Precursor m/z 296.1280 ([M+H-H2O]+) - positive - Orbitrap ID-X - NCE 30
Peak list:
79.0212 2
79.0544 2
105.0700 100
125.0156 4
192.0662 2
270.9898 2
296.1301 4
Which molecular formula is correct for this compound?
C18H19NO4
What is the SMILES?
O(CCc1ccccc1)c1cccc(NC(=O)CCC(=O)O)c1
